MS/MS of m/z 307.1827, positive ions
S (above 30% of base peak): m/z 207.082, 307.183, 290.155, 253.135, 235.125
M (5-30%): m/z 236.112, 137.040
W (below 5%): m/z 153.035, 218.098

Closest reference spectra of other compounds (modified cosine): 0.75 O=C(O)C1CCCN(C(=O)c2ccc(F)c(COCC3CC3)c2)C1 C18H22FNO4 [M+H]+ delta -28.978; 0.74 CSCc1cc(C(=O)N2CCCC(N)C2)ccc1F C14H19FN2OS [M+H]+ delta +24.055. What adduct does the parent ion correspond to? [M+H]+. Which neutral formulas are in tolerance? C18H27O2P (+1.8 ppm), C17H23FN2O2 (+3.5 ppm), C7H21F3N8O2 (+4.8 ppm), C14H27FN2O2S (-7.5 ppm); 21 CHNOPSFCl formulas within 10 ppm. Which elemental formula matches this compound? C17H23FN2O2. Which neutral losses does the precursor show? H3N (ammonia) to 290.155. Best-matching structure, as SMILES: NC1CCCN(C(=O)c2ccc(F)c(COCC3CC3)c2)C1. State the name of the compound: 1-{3-[(cyclopropylmethoxy)methyl]-4-fluorobenzoyl}piperidin-3-amine. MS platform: Bruker timsTOF Pro 2. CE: 20 eV. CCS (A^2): 182.3.
